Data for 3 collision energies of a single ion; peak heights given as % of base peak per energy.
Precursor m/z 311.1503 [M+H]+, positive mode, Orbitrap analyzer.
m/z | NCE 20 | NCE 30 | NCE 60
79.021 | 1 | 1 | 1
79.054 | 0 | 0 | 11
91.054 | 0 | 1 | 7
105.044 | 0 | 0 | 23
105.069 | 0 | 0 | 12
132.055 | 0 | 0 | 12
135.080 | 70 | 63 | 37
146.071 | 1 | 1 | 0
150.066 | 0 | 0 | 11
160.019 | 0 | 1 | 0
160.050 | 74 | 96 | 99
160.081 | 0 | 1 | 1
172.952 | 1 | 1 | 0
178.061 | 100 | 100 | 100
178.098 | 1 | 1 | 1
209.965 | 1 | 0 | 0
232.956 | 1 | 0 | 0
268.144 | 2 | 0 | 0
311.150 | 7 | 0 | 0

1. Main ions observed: 160.050 C8H6N3O+, 135.080 C9H11O+, 132.055 C7H6N3+, 105.069 C8H9+, 79.054 C6H7+
2. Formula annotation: C17H18N4O2
3. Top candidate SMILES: N(Cc1cc(C)cc(OC)c1)C(=O)c1cnn2ccc(C)nc12
